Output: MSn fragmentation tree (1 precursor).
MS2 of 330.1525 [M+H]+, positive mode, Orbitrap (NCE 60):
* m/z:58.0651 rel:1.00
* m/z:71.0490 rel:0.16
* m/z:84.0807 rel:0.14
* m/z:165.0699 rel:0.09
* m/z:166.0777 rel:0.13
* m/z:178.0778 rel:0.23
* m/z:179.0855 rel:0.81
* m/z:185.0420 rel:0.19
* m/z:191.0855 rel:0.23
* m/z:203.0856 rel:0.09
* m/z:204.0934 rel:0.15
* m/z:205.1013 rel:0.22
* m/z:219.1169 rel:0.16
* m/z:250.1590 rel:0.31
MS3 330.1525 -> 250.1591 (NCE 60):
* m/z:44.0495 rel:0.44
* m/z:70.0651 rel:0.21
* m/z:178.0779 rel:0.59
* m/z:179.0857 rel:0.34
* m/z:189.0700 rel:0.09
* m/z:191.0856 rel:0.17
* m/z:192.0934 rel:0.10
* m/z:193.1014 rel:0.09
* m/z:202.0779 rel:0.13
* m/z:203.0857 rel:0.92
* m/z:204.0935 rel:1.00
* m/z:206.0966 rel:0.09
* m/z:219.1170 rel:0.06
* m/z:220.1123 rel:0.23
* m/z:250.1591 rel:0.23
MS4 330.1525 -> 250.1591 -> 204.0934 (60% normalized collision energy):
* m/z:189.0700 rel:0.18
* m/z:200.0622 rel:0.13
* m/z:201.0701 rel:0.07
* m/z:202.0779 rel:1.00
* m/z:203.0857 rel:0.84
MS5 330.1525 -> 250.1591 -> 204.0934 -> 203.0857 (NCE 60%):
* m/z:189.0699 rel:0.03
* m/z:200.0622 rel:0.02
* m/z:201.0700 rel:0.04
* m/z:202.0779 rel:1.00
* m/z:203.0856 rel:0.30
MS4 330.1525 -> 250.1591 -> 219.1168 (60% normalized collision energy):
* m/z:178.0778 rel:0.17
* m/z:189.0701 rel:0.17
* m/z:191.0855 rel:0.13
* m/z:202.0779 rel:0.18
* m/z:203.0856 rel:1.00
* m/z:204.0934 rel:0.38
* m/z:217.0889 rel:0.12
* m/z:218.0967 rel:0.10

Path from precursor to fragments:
C19H24NO2S+ -(CH4O2S)-> C18H20N+ -(C2H8N)-> C16H12+ -(H)-> C16H11+
C19H24NO2S+ -(CH4O2S)-> C18H20N+ -(CH5N)-> C17H15+
1. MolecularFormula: C19H23NO2S
2. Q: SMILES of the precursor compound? CN(C)CCCC1c2ccccc2-c2ccccc2CS1(=O)=O
